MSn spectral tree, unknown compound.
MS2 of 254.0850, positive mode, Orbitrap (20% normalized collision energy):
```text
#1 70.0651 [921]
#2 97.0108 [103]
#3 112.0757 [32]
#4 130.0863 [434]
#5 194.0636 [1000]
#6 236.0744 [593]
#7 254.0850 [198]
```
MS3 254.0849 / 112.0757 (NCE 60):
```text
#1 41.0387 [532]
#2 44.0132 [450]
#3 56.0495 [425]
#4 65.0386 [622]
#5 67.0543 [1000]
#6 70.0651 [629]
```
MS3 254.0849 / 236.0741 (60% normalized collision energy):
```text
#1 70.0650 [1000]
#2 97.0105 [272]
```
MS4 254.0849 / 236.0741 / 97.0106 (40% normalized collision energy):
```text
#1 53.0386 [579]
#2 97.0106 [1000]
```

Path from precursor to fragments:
C12H16NO3S+, minus C6H6O2S gives C6H10NO+
C12H16NO3S+, minus H2O gives C12H14NO2S+, minus C7H9NO2 gives C5H5S+
In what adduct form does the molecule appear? [M+H]+. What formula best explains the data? C12H15NO3S. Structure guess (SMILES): O=C(O)CC1CCCN1C(=O)Cc1ccsc1.
